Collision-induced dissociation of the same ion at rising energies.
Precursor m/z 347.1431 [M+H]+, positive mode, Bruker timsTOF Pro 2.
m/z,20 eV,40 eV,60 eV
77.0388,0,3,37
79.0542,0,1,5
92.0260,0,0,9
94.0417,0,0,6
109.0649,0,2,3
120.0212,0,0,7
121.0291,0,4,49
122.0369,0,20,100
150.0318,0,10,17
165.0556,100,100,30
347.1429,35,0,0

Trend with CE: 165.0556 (C9H9O3+) dominant early, 122.0369 (C7H6O2+) dominant late.
Q: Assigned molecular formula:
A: C18H22N2O3S
Q: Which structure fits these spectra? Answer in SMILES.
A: COc1cccc(C(=O)N2CCC(c3nc(C)cs3)CC2)c1OC
Q: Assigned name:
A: 1-(2,3-dimethoxybenzoyl)-4-(4-methyl-1,3-thiazol-2-yl)piperidine
